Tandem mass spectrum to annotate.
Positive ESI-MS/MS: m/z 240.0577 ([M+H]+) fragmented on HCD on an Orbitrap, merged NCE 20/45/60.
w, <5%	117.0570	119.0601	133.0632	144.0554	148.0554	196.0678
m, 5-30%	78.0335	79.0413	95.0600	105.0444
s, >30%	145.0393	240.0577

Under [M+H]+, neutral M equals 240.0577 - 1.0073 = 239.0504 Da.
Within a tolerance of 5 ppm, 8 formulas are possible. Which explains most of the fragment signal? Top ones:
C10H7F2N3O2 -0.9 ppm, 100%
C5H8ClF2N7 +2.7 ppm, 97%
C13H6FN3O +3.9 ppm, 97%
Same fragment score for C10H7F2N3O2 and C5H8ClF2N7; reported formula C10H7F2N3O2 (error -0.9 ppm, RDBE 8).
Interpretation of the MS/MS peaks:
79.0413 C5H5N+, loss of C5H3F2N2O2
78.0335 C5H4N+, loss of C5H4F2N2O2
Pretty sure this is O=C(O)c1cnn(-c2ccncc2)c1C(F)F - formula checks out as C10H7F2N3O2.
